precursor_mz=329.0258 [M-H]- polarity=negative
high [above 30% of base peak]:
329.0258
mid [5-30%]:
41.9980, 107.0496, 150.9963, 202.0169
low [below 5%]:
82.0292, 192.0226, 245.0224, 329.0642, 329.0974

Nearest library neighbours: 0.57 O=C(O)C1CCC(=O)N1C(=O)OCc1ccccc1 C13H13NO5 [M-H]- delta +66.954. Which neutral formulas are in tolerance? C13H4F6N4 (-2.8 ppm), C10H13F3N2O3S2 (+3.4 ppm), C15H11ClN4OS (-3.4 ppm), C21H8F2S (+4.8 ppm); 52 CHNOPSFCl formulas within 5 ppm. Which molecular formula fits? C15H11ClN4OS. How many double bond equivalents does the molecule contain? 12. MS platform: Orbitrap ID-X. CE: NCE 20%.
